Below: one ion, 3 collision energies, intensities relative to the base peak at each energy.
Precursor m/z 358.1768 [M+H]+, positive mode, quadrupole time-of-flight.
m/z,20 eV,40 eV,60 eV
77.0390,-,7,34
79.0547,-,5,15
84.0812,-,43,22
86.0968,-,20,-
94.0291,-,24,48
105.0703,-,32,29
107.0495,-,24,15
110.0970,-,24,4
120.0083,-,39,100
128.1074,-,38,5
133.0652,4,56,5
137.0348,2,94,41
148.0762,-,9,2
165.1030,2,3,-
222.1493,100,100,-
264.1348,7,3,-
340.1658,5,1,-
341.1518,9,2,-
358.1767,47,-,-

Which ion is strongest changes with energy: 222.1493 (C13H20NO2+) at the low end, 120.0083 (C6H2NO2+) at the high end.
- Determine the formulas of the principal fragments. 222.1493 C13H20NO2+, 137.0348 C6H5N2O2+, 133.0652 C9H9O+, 128.1074 C7H14NO+, 120.0083 C6H2NO2+, 110.0970 C7H12N+, 107.0495 C7H7O+, 105.0703 C8H9+
- Determine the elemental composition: C19H23N3O4
- Title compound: 5-[2,2-dimethyl-6-(phenoxymethyl)morpholine-4-carbonyl]-1H-pyrrole-3-carboxamide
- Structure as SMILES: CC1(C)CN(C(=O)c2cc(C(N)=O)c[nH]2)CC(COc2ccccc2)O1
